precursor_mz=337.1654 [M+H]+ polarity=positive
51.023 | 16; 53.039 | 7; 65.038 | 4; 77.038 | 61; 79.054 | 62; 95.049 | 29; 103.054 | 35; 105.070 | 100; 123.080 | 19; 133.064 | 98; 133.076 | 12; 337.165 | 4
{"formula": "C19H20N4O2", "fragments": "133.064 C9H9O+; 105.070 C8H9+; 103.054 C8H7+; 77.038 C6H5+; 51.023 C4H3+", "smiles": "C1CN(C(=O)c2cc(C)ccc2C)CCN1c1nc2cccnc2o1", "name": "1-(2,5-DIMETHYLBENZOYL)-4-{[1,3]OXAZOLO[5,4-B]PYRIDIN-2-YL}PIPERAZINE", "instrument": "Orbitrap ID-X, MSn scans merged into one pseudo-MS2", "collision_energy": "merged NCE 20/30/40/60"}
